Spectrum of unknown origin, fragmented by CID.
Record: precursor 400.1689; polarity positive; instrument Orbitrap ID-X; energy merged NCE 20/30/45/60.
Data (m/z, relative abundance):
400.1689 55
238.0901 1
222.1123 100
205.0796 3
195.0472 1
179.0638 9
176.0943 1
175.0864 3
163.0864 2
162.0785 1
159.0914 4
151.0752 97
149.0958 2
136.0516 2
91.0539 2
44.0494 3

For [M+H]+ the neutral molecule weighs 400.1689 - 1.0073 = 399.1616.
Considering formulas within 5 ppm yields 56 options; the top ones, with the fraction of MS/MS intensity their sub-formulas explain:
C21H25N3O3S -0.1 ppm, 100%
C13H21N9O6 +0.4 ppm, 100%
C18H26FN3O4S -3.0 ppm, 100%
Same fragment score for C21H25N3O3S and C13H21N9O6; reported formula C21H25N3O3S (error -0.1 ppm, RDBE 11).
Proposed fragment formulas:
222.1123 C12H16NO3+, loss of C9H10N2S
205.0796 C11H13N2S+, loss of C10H13NO3
179.0638 C9H11N2S+, loss of C12H15NO3
151.0752 C9H11O2+, loss of C12H15N3OS
Rough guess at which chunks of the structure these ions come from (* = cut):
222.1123 *CCNC(=O)Cc1ccc(OC)c(OC)c1
205.0796 *CCn1nc(C)c(-c2ccsc2)c1C
179.0638 *n1nc(C)c(-c2ccsc2)c1C
151.0752 *Cc1ccc(OC)c(OC)c1
This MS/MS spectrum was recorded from COc1ccc(CC(=O)NCCn2nc(C)c(-c3ccsc3)c2C)cc1OC, which has the formula C21H25N3O3S.
